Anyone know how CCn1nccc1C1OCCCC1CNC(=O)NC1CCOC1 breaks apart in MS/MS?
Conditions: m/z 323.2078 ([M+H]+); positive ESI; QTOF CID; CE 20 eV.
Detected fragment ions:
143.082	2	C6H11N2O2+
181.134	100	C10H17N2O+
193.134	43	C11H17N2O+
236.140	17	C12H18N3O2+
323.208	34	C16H27N4O3+
